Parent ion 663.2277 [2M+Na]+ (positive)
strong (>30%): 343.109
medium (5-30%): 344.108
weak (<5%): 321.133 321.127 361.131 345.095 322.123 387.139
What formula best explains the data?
C16H20N2O3S
Which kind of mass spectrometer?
Bruker timsTOF Pro 2
Which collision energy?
20 eV
CCS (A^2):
254.2
